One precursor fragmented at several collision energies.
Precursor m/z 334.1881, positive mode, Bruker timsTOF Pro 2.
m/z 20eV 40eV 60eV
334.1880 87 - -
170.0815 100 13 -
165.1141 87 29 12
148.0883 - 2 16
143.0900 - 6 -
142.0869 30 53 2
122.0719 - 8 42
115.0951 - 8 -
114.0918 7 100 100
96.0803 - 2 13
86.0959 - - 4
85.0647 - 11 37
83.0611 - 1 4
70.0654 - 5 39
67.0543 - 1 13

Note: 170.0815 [C8H12NO3+] is the top peak at low CE, replaced by 114.0918 [C6H12NO+] once the energy is high.
1. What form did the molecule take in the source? [M+H]+
2. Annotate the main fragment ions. 170.0815 C8H12NO3+; 165.1141 C8H13N4+; 148.0883 C8H10N3+; 142.0869 C7H12NO2+; 122.0719 C6H8N3+; 114.0918 C6H12NO+; 96.0803 C6H10N+; 85.0647 C5H9O+
3. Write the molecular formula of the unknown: C16H23N5O3
4. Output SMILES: O=C(CN1CCCCC(O)C1=O)N1CCN(c2cccnn2)CC1
